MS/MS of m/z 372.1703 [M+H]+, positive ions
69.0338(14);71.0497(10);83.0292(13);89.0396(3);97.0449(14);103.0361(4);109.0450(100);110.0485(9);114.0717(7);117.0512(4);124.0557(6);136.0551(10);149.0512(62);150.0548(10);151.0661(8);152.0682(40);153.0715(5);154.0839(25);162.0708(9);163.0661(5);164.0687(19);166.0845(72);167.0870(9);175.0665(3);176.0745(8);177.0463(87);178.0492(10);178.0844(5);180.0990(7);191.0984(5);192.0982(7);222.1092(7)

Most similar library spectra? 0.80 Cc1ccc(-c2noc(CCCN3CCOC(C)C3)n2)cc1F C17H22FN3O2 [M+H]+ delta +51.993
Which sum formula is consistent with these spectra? C18H21F4N3O
Note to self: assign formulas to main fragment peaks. 177.0463 C9H6FN2O+; 166.0845 C7H11F3N+; 164.0687 C7H9F3N+; 154.0839 C6H11F3N+; 152.0682 C6H9F3N+; 149.0512 C8H6FN2+; 109.0450 C7H6F+; 97.0449 C6H6F+
Do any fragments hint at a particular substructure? 109.0450 = fluorobenzyl
functional_groups: tertiary amine; benzene ring; piperidine; trifluoromethyl; aryl fluoride
Connectivity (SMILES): Cc1ccc(-c2noc(CCCN3CCC(C(F)(F)F)CC3)n2)cc1F
Instrument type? Bruker timsTOF Pro 2
Collision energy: 60 eV
CCS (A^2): 178.2
